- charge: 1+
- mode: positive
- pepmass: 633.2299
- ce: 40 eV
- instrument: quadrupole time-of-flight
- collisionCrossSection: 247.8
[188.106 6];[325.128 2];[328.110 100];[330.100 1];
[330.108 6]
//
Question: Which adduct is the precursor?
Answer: [2M+Na]+
Question: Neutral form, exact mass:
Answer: 305.1198
Question: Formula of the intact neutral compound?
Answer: C15H19N3O2S
Question: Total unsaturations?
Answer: 8
Question: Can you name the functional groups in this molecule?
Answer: urea; benzene ring; thiazole
Question: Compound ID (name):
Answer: 1-(2-ethoxy-2-phenylethyl)-3-[(1,3-thiazol-2-yl)methyl]urea
Question: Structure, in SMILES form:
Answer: CCOC(CNC(=O)NCc1nccs1)c1ccccc1
